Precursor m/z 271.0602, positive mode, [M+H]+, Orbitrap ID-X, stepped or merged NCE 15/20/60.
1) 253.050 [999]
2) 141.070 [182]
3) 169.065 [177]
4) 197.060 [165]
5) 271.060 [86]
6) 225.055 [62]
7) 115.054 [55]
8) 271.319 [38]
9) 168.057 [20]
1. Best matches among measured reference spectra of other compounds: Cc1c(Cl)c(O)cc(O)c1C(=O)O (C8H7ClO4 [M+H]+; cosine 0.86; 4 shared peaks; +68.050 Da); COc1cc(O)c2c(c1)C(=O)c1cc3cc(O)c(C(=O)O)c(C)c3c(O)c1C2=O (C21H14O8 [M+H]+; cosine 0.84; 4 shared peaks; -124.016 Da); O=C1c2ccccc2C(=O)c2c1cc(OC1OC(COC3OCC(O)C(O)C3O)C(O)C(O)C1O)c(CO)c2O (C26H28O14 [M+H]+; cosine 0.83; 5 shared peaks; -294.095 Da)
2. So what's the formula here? C15H10O5
3. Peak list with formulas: 253.050 C15H9O4+, 225.055 C14H9O3+, 197.060 C13H9O2+
4. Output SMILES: Cc1cc(O)c2c(=O)c3c(O)cccc3c(=O)oc2c1
5. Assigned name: Alternaphenol B
